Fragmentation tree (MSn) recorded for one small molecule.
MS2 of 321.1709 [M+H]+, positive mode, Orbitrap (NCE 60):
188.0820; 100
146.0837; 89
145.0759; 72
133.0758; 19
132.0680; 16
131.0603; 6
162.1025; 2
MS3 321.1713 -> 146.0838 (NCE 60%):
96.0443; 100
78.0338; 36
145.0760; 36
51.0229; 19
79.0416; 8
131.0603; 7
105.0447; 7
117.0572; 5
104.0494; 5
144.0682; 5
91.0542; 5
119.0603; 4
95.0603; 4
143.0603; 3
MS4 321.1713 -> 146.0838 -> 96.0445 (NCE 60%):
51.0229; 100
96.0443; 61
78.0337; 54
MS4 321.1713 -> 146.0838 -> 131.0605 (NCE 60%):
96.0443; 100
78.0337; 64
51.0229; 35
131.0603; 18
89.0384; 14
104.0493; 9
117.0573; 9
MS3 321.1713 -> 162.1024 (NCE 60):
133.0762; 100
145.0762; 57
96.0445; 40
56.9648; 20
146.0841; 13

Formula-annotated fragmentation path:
C19H21N4O+ -(C10H11N2O)-> C9H10N2+ -(CH3)-> C8H7N2+
C19H21N4O+ -(C10H9NO)-> C9H12N3+
1. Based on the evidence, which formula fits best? C19H20N4O
2. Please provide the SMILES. Cc1nc2ccccn2c1CNC(=O)NCC1Cc2ccccc21
